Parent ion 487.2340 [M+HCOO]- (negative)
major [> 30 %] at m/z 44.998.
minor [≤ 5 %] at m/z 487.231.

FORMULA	C26H34O6
FRAGMENTS	44.998 CHO2-
RDBE	10
CLASS	Phenylpropanoids and polyketides > Coumarins and derivatives
NP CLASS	Shikimates and Phenylpropanoids > Coumarins > Simple coumarins
NAME	3-O-Acetylepisamarcandin
SMILES	CC(=O)OC1CCC2(C)C(COc3ccc4ccc(=O)oc4c3)C(C)(O)CCC2C1(C)C
MAIN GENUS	Ferula
INSTRUMENT	Orbitrap ID-X
COLLISION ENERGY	NCE 15
